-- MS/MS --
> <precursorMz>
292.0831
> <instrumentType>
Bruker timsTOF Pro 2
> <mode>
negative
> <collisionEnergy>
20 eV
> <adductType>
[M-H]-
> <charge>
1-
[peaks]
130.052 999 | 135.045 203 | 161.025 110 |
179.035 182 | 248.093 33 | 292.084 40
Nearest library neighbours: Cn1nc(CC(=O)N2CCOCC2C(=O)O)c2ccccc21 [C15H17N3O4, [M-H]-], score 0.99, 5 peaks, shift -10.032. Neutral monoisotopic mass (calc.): 293.0899. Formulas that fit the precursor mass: C14H15NO6 (+1.5 ppm), C11H16FNO7 (-2.4 ppm), C12H14F3NO4 (+9.8 ppm); 32 CHNOPSFCl formulas within 10 ppm. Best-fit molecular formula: C14H15NO6. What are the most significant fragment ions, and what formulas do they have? 161.025 C9H5O3-, 135.045 C8H7O2-, 130.052 C5H8NO3-. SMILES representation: O=C(Cc1ccc2c(c1)OCO2)N1CCOCC1C(=O)O.
